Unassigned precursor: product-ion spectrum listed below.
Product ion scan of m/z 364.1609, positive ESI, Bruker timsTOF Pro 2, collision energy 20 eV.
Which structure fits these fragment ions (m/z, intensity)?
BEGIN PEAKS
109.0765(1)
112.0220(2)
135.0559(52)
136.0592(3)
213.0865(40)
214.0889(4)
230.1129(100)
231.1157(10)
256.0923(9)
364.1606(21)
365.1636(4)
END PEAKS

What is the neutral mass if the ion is [M+H]+? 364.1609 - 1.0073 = 363.1536 Da.
Elemental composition C17H22FN5OS (+2.0 ppm, RDBE 9), picked from 69 formulas within 10 ppm.
Assigned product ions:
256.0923 C11H15FN3OS+, loss of C6H8N2
230.1129 C10H17FN3S+, loss of C7H6N2O
213.0865 C10H14FN2S+, loss of C7H9N3O
135.0559 C7H7N2O+, loss of C10H16FN3S
The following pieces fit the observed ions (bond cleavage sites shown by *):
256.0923 *C(=O)NCC1CC(F)CN1Cc1csc(C)n1
230.1129 *NCC1CC(F)CN1Cc1csc(C)n1
213.0865 *CC1CC(F)CN1Cc1csc(C)n1
135.0559 *C(=O)Nc1cncc(C)c1
Record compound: 3-{[(2S,4S)-4-fluoro-1-[(2-methyl-1,3-thiazol-4-yl)methyl]pyrrolidin-2-yl]methyl}-1-(5-methylpyridin-3-yl)urea [C17H22FN5OS] Cc1cncc(NC(=O)NCC2CC(F)CN2Cc2csc(C)n2)c1
